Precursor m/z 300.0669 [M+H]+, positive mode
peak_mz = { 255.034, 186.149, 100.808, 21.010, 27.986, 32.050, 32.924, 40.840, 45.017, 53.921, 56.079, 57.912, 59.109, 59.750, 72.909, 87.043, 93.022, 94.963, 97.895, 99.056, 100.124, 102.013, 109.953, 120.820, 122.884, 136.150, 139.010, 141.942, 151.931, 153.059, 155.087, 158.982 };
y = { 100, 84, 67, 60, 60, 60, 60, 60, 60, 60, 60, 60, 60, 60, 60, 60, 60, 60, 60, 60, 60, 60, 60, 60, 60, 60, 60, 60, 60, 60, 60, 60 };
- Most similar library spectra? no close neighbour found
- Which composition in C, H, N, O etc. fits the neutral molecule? C13H15Cl2N3O
- Substructures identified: tertiary amine; benzene ring; aryl chloride
- SMILES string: Cc1nnc(C(C)N(C)Cc2cc(Cl)cc(Cl)c2)o1
- Instrument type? Bruker timsTOF Pro 2
- CE: stepped 20/40/60 eV
- CCS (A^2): 248.2
